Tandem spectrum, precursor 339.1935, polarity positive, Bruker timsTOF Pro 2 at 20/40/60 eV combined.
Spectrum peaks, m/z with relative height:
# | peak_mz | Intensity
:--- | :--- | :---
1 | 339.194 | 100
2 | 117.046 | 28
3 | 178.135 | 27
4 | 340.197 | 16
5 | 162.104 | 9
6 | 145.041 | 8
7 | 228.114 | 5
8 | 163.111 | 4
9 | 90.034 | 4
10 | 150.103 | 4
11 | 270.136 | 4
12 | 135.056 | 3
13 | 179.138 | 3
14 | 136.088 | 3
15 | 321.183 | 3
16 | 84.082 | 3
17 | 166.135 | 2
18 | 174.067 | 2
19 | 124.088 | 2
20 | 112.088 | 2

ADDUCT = [M+H]+
FORMULA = C18H22N6O
SMILES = Cc1nc(C(=O)N2CCCCC2c2n[nH]c(C(C)C)n2)ccc1C#N
